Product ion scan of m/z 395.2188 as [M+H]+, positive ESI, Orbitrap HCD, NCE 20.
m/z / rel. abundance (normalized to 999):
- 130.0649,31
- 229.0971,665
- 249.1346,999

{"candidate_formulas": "C21H26N6O2 (-0.5 ppm), C20H36ClFO2S (+1.7 ppm), C18H32F6S (-3.5 ppm), C20H30F4O3 (-4.0 ppm), C14H31FN8S2 (+4.6 ppm); 35 CHNOPSFCl formulas within 5 ppm", "formula": "C21H26N6O2", "smiles": "C(=O)(CCC(=O)N1CCC(c2ccccc2)=N1)N1CCCC(Cn2ccnn2)C1"}
